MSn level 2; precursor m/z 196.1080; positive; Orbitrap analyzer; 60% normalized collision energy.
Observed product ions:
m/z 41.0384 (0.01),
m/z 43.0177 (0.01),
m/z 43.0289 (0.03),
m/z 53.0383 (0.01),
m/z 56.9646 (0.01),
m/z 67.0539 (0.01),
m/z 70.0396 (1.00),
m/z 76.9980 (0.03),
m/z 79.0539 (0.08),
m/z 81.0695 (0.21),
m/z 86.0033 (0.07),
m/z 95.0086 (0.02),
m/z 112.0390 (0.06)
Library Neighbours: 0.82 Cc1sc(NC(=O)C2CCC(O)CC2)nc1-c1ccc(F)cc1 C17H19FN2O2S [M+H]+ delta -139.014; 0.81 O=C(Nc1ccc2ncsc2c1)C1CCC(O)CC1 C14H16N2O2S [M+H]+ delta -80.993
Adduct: [M+H]+
Formula: C9H13N3O2
Precursor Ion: C9H14N3O2+
Fragments: 81.0695 C6H9+; 79.0539 C6H7+; 70.0396 C2H4N3+
Smiles: O=C(O)C1CCCCC1n1cncn1
